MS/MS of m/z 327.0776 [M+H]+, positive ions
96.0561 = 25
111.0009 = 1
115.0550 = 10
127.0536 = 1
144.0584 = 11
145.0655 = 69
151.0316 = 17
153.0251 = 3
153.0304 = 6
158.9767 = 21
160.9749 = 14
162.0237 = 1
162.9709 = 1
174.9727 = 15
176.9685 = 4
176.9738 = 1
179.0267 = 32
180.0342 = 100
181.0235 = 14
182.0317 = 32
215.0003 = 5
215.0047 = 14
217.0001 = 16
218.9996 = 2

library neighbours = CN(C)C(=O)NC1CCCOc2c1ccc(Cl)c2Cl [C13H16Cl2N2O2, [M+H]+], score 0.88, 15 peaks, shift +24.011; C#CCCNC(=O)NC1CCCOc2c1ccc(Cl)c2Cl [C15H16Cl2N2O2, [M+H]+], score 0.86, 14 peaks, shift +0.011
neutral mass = 326.0701
formula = C14H16Cl2N4O
groups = secondary amine; benzene ring; aryl chloride
smiles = Cn1ncc(CNC2CCCOc3c2ccc(Cl)c3Cl)n1
instrument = Bruker timsTOF Pro 2
collision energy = 40 eV
ccs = 173.6
